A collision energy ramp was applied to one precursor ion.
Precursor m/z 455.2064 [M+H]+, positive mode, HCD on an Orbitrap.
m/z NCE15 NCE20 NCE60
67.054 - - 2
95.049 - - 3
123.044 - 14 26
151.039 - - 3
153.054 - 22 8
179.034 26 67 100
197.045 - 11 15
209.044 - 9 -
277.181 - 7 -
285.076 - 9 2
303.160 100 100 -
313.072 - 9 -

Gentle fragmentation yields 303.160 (C18H23O4+) as the main ion, while stronger fragmentation makes 179.034 (C9H7O4+) the main ion.
{"fragments": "303.160 C18H23O4+; 197.045 C9H9O5+; 179.034 C9H7O4+; 153.054 C8H9O3+; 123.044 C7H7O2+", "formula": "C26H30O7", "np_class": "Shikimates and Phenylpropanoids; Flavonoids", "smiles": "c1c(O)ccc(C2Oc3c(CC(CC=C(C)C)C(=C)C)c(O)cc(OC)c3C(=O)C2O)c1O", "name": "Kushenol I", "reported_from": "Sophora flavescens, Megaselia flavescens, among others"}
